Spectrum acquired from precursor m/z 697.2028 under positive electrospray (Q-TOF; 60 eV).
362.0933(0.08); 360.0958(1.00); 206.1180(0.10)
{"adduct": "[2M+Na]+", "formula": "C16H17F2N3OS"}
